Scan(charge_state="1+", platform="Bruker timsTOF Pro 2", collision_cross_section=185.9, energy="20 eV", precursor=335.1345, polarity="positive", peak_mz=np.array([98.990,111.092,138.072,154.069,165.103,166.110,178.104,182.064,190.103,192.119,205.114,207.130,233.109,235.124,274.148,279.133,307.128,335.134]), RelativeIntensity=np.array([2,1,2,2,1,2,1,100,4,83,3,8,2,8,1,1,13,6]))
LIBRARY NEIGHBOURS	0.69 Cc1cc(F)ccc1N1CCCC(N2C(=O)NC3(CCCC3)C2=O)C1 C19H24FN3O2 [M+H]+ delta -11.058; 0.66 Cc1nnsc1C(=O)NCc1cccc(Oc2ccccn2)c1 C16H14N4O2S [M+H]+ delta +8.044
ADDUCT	[M+H]+
CANDIDATE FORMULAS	C16H19FN4OS (+2.6 ppm), C12H24F2O6S (+3.2 ppm), C14H23ClN2O5 (-7.0 ppm); 63 CHNOPSFCl formulas within 10 ppm
FORMULA	C16H19FN4OS
GROUPS	amide, aniline nitrogen, benzene ring, piperidine, aryl fluoride
NAME	N-[1-(2-fluoro-5-methylphenyl)piperidin-3-yl]-4-methyl-1,2,3-thiadiazole-5-carboxamide
SMILES	C1C(NC(=O)c2snnc2C)CCCN1c1cc(C)ccc1F
